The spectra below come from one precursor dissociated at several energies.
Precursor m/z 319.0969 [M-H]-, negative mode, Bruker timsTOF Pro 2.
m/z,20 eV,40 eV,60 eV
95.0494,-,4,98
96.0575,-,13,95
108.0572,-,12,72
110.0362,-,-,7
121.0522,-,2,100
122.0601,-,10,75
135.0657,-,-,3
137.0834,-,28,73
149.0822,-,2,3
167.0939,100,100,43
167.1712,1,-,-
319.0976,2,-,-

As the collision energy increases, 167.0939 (C7H11N4O-) gives way to 121.0522 (C5H5N4-) as the dominant ion.
Identify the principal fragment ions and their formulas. 167.0939 C7H11N4O-, 137.0834 C6H9N4-, 121.0522 C5H5N4-, 108.0572 C5H6N3-, 96.0575 C4H6N3-. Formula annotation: C15H17ClN4O2. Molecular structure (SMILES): Cc1n[nH]c(C2CN(C(=O)Cc3ccccc3Cl)CCO2)n1. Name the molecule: 2-(2-chlorophenyl)-1-[2-(3-methyl-1H-1,2,4-triazol-5-yl)morpholin-4-yl]ethan-1-one.
